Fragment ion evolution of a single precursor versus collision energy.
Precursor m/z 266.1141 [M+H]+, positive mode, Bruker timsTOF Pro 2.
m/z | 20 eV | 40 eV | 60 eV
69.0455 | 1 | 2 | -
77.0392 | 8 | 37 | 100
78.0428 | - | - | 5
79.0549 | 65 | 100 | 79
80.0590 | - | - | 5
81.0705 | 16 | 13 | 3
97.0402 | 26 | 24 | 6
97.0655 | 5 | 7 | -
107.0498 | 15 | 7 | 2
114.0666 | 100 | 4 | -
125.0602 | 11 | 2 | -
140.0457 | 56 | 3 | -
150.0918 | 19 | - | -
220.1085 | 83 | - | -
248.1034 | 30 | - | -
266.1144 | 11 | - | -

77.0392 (C6H5+) becomes the base peak at high energy, while 114.0666 (C4H8N3O+) holds that role at low energy.
Fragments	248.1034 C12H14N3O3+; 220.1085 C11H14N3O2+; 150.0918 C9H12NO+; 140.0457 C5H6N3O2+; 125.0602 C7H9O2+; 114.0666 C4H8N3O+; 107.0498 C7H7O+; 97.0402 C4H5N2O+
Formula	C12H15N3O4
Smiles	CC(NC(=O)C1(C(=O)O)CC=CCC1)c1ncon1
Name	1-{[1-(1,2,4-oxadiazol-3-yl)ethyl]carbamoyl}cyclohex-3-ene-1-carboxylic acid
